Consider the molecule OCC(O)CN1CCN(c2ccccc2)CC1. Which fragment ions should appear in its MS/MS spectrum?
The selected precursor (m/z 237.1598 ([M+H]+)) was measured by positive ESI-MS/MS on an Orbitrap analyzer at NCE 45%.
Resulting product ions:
strong (>30%): 70.0650 [C4H8N+] 118.0861 [C5H12NO2+] 120.0807 [C8H10N+] 132.0806 [C9H10N+] 160.0994 [C10H12N2+]
medium (5-30%): 56.0494 [C3H6N+] 84.0806 [C5H10N+] 100.0756 [C5H10NO+] 104.0493 [C7H6N+] 118.0652 [C8H8N+] 175.1230 [C11H15N2+] 237.1595 [C13H21N2O2+]
